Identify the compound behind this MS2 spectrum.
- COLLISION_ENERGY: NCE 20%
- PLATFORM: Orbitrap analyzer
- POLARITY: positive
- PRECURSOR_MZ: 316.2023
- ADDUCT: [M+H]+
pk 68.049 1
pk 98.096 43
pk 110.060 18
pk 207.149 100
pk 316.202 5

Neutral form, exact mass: 315.1947
Formula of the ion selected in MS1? C18H26N3O2+
The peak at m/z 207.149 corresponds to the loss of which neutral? C6H7NO
Composition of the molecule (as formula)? C18H25N3O2
Propose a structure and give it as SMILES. Cc1cccnc1OCC1CCN(Cc2c(C)noc2C)CC1
